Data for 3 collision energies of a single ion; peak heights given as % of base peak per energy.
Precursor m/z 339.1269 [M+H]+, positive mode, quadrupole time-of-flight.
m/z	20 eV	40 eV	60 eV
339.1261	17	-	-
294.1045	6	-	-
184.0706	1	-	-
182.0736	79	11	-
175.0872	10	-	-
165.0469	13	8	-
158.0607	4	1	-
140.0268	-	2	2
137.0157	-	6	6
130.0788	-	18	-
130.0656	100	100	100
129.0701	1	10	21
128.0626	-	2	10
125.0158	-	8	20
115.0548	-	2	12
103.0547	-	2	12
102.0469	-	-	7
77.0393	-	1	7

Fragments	182.0736 C10H13ClN+, 175.0872 C10H11N2O+, 165.0469 C10H10Cl+, 130.0788 C10H10+, 130.0656 C9H8N+, 129.0701 C10H9+, 125.0158 C7H6Cl+, 115.0548 C9H7+
Formula	C20H19ClN2O
Smiles	O=C(Cc1c[nH]c2ccccc12)NCC1(c2cccc(Cl)c2)CC1
